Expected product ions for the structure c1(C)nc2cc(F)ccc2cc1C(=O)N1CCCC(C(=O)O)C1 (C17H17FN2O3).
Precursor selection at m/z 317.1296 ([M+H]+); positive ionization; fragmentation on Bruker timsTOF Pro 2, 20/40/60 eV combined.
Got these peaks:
S, over 30% at m/z 133.0456 160.0566 [C10H7FN+] 188.0517 [C11H7FNO+] 317.1307 [C17H18FN2O3+].
M, 5 to 30% at m/z 162.0722 [C10H9FN+] 190.0671 [C11H9FNO+].
W, up to 5% at m/z 146.0409 [C9H5FN+].
Ion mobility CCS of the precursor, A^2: 169.4
